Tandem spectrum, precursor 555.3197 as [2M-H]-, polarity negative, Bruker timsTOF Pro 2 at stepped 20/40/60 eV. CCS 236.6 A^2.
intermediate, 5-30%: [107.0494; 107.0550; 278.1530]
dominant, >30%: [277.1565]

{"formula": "C15H22N2O3", "rdbe": "6", "groups": "amide; phenol; tertiary amine; benzene ring; morpholine", "smiles": "O=C(Cc1cccc(O)c1)NCCCN1CCOCC1"}
